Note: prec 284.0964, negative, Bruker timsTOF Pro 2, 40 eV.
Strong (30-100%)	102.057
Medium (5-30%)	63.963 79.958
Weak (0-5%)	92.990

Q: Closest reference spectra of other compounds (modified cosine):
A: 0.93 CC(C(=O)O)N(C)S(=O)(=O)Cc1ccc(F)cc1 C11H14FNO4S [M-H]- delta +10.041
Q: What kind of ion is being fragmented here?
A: [M-H]-
Q: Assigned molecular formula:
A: C13H19NO4S
Q: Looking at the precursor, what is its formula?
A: C13H18NO4S-
Q: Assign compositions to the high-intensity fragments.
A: 102.057 C4H8NO2-; 92.990 CH3NO2S-; 79.958 O3S-; 63.963 O2S-
Q: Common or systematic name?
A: 2-[N-methyl(4-ethylphenyl)methanesulfonamido]propanoic acid
Q: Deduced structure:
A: CCc1ccc(CS(=O)(=O)N(C)C(C)C(=O)O)cc1
